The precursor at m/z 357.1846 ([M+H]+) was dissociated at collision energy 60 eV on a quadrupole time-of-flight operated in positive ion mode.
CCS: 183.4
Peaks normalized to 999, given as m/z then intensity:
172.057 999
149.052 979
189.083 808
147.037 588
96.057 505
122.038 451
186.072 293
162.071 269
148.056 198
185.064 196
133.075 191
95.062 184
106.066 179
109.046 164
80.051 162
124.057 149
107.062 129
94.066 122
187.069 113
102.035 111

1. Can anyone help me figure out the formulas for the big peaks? 189.083 C11H10FN2+, 172.057 C11H7FN+, 149.052 C8H6FN2+
2. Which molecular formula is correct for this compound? C18H21FN6O
3. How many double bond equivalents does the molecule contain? 11
4. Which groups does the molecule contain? aniline nitrogen; nitrile; urea; benzene ring; piperidine; pyrazole; aryl fluoride
5. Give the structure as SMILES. CCNC(=O)Nc1c[nH]nc1C1CCCN(c2cccc(F)c2C#N)C1
6. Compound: 1-{3-[1-(2-cyano-3-fluorophenyl)piperidin-3-yl]-1H-pyrazol-4-yl}-3-ethylurea
